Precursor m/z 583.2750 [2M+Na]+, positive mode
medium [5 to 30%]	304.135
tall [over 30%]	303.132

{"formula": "C14H20N2O4", "instrument": "Bruker timsTOF Pro 2", "collision_energy": "20 eV", "ccs": "232.5"}
